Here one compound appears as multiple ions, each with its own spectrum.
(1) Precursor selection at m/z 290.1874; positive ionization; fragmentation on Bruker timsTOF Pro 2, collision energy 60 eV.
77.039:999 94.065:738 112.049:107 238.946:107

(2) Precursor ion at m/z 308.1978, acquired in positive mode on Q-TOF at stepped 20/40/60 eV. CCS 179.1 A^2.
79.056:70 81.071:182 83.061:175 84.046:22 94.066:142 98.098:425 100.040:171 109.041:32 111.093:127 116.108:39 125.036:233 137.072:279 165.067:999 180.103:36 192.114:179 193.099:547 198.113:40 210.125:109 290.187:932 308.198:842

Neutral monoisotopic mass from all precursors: 307.1907 from 290.1874 as [M+H-H2O]+, 307.1905 from 308.1978 as [M+H]+.
{"formula": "C16H25N3O3", "fragments": "from the [M+H-H2O]+ precursor, 112.049 C4H6N3O+; 94.065 C6H8N+; 77.039 C6H5+", "smiles": "o1nc(C2CCCC2)nc1CCC(=O)NC1CCCCC1O"}
